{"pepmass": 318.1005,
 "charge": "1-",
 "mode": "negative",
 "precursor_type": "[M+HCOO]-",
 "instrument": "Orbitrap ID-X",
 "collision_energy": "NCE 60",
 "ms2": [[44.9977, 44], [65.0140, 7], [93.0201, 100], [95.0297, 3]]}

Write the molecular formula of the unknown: C13H12FN5O. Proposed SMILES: C(=O)(Cn1cnc(C#N)n1)N(C)Cc1ccccc1F.
